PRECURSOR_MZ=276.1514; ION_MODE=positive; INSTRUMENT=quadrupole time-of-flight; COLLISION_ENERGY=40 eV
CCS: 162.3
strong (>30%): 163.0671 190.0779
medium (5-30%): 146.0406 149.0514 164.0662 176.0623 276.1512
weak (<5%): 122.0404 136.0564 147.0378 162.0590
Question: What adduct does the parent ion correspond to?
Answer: [M+H]+
Question: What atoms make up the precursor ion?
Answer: C15H19FN3O+
Question: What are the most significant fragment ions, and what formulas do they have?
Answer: 190.0779 C10H9FN3+, 176.0623 C9H7FN3+, 149.0514 C8H6FN2+
Question: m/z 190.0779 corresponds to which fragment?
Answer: C10H9FN3+
Question: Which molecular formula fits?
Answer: C15H18FN3O
Question: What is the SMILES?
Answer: CCC1(C)CN(c2ncnc3ccc(F)cc23)CCO1
